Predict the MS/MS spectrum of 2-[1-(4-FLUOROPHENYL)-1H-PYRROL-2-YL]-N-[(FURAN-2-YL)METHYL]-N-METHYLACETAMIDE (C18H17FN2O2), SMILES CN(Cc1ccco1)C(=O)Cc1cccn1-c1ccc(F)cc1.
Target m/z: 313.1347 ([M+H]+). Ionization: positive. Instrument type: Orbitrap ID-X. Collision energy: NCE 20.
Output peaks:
**dominant, above 30% of base peak** 81.0334 [C5H5O+], 245.1082 [C14H14FN2O+]
**intermediate, 5-30%** 44.0495 [C2H6N+], 174.0714 [C11H9FN+], 188.0870, 202.0662 [C12H9FNO+], 214.0663 [C13H9FNO+], 254.0973
**minor, below 5%** 240.0819, 244.0780, 313.1347 [C18H18FN2O2+]
